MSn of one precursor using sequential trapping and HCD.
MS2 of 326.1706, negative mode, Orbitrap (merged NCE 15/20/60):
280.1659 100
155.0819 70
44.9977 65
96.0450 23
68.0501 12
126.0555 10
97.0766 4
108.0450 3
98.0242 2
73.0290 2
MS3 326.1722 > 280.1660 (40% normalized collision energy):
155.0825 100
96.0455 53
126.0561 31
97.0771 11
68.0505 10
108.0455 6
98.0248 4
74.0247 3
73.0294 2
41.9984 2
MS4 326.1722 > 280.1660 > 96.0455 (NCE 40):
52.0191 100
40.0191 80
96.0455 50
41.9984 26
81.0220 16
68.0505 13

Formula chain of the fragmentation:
C15H24N3O5- -(CH2O2)-> C14H22N3O3- -(C9H16N2O2)-> C5H6NO-
What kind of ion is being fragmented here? [M+HCOO]-. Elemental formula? C14H23N3O3. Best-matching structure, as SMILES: C1CCCC(NC(=O)N2CCC3(CC2)NC(=O)CO3)C1.
